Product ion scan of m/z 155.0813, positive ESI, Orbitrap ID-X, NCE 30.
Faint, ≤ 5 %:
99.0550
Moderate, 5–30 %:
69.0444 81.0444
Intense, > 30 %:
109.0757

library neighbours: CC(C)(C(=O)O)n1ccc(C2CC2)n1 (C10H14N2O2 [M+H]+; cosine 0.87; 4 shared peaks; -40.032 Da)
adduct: [M+H]+
candidate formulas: C7H10N2O2 (-1.3 ppm)
formula: C7H10N2O2
fragments: 109.0757 C6H9N2+; 81.0444 C4H5N2+; 69.0444 C3H5N2+
smiles: CCC(C(=O)O)n1cccn1
name: 2-(1H-pyrazol-1-yl)butanoic acid
